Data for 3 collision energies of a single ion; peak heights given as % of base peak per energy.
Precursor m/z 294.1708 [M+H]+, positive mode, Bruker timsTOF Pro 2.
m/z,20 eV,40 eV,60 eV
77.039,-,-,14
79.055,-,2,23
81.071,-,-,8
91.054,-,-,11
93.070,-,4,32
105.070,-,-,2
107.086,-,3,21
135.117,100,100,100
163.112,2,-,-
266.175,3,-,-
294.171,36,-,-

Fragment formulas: 135.117 C10H15+; 107.086 C8H11+; 93.070 C7H9+; 79.055 C6H7+. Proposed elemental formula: C16H23NO4. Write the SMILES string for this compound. O=C(O)C1CC(O)CN1C(=O)C12CC3CC(CC(C3)C1)C2.
